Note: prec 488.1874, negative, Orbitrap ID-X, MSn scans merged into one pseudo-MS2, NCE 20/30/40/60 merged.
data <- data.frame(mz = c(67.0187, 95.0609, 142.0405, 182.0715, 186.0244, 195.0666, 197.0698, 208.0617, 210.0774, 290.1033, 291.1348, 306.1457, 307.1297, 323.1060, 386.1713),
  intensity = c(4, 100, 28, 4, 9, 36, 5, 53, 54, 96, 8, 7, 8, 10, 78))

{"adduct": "[M-H]-", "neutral_mass": "489.1947", "candidate_formulas": "C25H27N7O2S (0.0 ppm), C20H38F2NO4PS2 (-0.2 ppm), C22H36NO7PS (-0.7 ppm), C24H28F5NO4 (+1.7 ppm), C26H28N5O3P (+3.5 ppm); 125 CHNOPSFCl formulas within 5 ppm", "formula": "C25H27N7O2S", "smiles": "CCC(Sc1nc2ccccc2c2nc(CCn3nc(C)cc3C)nn12)C(=O)NCc1ccco1"}
